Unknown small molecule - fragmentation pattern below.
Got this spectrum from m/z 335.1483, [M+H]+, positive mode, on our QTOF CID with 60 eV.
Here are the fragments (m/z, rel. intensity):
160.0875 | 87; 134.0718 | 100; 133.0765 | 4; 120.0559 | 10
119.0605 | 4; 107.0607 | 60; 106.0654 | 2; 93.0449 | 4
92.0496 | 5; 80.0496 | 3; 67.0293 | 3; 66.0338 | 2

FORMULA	C17H17F3N4
SMILES	Cc1cc(C)n2cc(CNc3cccc(CC(F)(F)F)c3)nc2n1
NAME	N-({5,7-dimethylimidazo[1,2-a]pyrimidin-2-yl}methyl)-3-(2,2,2-trifluoroethyl)aniline
